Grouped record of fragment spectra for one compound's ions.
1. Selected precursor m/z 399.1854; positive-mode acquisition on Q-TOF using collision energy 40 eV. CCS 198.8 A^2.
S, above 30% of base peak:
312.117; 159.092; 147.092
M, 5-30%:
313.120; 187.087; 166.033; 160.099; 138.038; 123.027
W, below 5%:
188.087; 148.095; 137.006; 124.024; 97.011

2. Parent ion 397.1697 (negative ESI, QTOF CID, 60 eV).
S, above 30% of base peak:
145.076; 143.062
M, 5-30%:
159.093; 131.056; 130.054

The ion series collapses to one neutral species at 398.1781 from 399.1854 as [M+H]+; 398.1770 from 397.1697 as [M-H]-.
Neutral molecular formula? C21H26N4O2S. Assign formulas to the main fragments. from the [M+H]+ precursor, 312.117 C17H18N3OS+, 187.087 C11H11N2O+, 159.092 C10H11N2+, 147.092 C9H11N2+, 123.027 C7H7S+. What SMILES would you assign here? CCc1nc2ccccc2n1CC(=O)NCC(c1cccs1)N1CCOCC1.
